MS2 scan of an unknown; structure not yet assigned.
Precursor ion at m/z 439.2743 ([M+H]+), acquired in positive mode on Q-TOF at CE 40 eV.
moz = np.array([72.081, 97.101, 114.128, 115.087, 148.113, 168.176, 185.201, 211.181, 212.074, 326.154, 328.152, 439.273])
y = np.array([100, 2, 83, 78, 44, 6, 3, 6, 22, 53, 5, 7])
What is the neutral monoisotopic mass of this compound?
438.2665
Precursor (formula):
C22H39N4O3S+
Annotate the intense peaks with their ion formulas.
115.087 C5H11N2O+; 114.128 C7H16N+; 72.081 C4H10N+
What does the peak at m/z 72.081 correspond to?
C4H10N+
Lost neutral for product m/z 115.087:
C17H28N2O2S
Assigned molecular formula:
C22H38N4O3S
IHD?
6
Predicted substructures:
tertiary amine, sulfonamide, urea, benzene ring, piperidine
Top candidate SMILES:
CC1CC(C)CN(C(C)(C)CNC(=O)NC(C)c2ccc(S(=O)(=O)N(C)C)cc2)C1
